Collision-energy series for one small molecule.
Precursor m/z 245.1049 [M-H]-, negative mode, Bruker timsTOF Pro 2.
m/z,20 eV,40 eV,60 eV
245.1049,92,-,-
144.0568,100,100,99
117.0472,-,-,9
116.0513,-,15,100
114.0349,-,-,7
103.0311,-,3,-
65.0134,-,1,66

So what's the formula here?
C12H14N4O2
Translate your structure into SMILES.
C(CO)CNC(=O)c1cc(-c2ccncc2)[nH]n1
